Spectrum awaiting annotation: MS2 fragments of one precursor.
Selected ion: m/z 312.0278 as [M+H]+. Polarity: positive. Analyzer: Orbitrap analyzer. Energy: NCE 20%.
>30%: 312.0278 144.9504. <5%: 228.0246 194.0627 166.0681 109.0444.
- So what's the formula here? C14H14ClNOS2
- Enter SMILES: O=C(c1ccc(Cl)s1)N1CCC(c2ccsc2)CC1
